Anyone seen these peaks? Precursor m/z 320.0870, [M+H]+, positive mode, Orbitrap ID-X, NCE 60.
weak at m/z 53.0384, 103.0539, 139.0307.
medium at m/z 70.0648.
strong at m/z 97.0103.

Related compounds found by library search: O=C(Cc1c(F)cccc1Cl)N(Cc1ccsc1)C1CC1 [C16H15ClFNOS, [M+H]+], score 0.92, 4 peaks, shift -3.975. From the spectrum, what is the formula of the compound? C17H18ClNOS. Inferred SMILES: O=C(CCc1cccc(Cl)c1)N(Cc1ccsc1)C1CC1.
